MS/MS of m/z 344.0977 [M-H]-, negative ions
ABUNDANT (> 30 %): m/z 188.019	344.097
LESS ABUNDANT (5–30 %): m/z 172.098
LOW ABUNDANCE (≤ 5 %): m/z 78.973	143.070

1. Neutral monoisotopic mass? 345.1046
2. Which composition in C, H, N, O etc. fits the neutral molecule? C15H20FNO5S
3. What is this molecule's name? 3-[(3-fluorophenyl)methanesulfonamido]-2-(oxan-4-yl)propanoic acid
4. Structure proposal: S(=O)(=O)(Cc1cccc(F)c1)NCC(C(=O)O)C1CCOCC1
5. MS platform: Bruker timsTOF Pro 2
6. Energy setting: 20 eV
7. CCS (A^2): 176.8
